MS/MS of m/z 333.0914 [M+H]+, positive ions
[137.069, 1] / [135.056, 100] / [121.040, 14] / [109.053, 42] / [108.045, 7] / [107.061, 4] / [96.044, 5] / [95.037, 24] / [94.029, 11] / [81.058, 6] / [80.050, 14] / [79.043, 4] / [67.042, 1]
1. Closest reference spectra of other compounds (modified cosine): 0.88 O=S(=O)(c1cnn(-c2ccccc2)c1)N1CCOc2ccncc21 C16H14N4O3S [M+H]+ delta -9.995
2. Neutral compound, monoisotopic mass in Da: 332.0831
3. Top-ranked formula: C16H16N2O4S
4. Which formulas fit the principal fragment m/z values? 135.056 C7H7N2O+; 121.040 C6H5N2O+; 109.053 C6H7NO+; 108.045 C6H6NO+; 95.037 C5H5NO+; 94.029 C5H4NO+; 81.058 C5H7N+; 80.050 C5H6N+
5. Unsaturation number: 10
6. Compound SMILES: CC1Cc2cccc(S(=O)(=O)N3CCOc4ccncc43)c2O1
7. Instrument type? Bruker timsTOF Pro 2
8. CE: 60 eV
9. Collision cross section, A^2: 169.7
